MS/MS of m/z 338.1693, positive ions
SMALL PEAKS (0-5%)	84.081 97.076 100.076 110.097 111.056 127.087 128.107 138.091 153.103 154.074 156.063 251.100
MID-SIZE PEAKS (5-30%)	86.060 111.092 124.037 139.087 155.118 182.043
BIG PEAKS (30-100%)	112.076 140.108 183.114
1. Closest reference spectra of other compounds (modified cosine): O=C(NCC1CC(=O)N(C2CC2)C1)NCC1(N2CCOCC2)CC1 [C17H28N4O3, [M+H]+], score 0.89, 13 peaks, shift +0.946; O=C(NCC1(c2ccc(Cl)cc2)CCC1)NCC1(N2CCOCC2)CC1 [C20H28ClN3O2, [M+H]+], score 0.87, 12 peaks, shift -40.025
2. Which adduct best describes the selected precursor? [M+H]+
3. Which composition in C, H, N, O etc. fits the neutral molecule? C14H22F3N3O3
4. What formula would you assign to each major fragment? 182.043 C6H7F3NO2+, 155.118 C8H15N2O+, 140.108 C8H14NO+, 124.037 C4H5F3N+, 112.076 C6H10NO+, 111.092 C6H11N2+, 100.076 C5H10NO+, 86.060 C4H8NO+
5. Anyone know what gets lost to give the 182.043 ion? C8H16N2O
6. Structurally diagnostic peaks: 100.076 = methylene-morpholinium
7. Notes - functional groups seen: methoxy, tertiary amine, urea, morpholine, trifluoromethyl
8. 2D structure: COC1(C(F)(F)F)CN(C(=O)NCC2(N3CCOCC3)CC2)C1
9. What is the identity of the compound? 3-methoxy-N-{[1-(morpholin-4-yl)cyclopropyl]methyl}-3-(trifluoromethyl)azetidine-1-carboxamide
10. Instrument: Bruker timsTOF Pro 2
11. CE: 40 eV
12. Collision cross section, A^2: 172.9
